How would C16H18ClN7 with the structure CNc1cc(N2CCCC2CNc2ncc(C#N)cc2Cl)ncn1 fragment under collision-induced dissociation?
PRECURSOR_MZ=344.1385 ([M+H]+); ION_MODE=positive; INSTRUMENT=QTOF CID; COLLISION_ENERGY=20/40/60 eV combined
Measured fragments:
#Peak m/z;intensity;ion
81.045;8;C4H5N2+
109.064;4;C5H7N3+
123.078;2;C6H9N3+
135.067;3;C6H7N4+
136.990;2;C6H2ClN2+
137.083;25;C6H9N4+
149.084;7;
150.090;4;C7H10N4+
163.098;16;C8H11N4+
164.110;2;
166.017;5;C7H5ClN3+
191.130;54;C10H15N4+
192.033;3;C9H7ClN3+
220.064;3;C11H11ClN3+
344.139;100;C16H19ClN7+
